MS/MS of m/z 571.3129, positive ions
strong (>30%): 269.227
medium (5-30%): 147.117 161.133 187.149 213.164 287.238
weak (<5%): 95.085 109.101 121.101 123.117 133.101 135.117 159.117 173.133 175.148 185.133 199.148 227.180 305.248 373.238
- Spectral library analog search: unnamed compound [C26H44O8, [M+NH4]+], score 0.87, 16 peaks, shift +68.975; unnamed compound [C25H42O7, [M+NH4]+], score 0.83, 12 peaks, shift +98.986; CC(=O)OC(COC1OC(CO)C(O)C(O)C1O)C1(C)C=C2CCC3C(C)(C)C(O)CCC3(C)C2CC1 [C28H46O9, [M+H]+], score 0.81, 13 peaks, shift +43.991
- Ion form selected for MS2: [M+H]+
- Neutral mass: 570.3040
- Provide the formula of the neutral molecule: C29H46O11
- Looking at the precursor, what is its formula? C29H47O11+
- What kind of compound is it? Terpene glycosides
- SMILES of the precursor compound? C=C1C(OC2OC(CO)C(O)C(O)C2O)CC2C(C)(C)C(O)CCC2(C)C1CCC(C)=CCOC(=O)CC(=O)O
- Instrument: Orbitrap ID-X
- Energy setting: NCE 30%
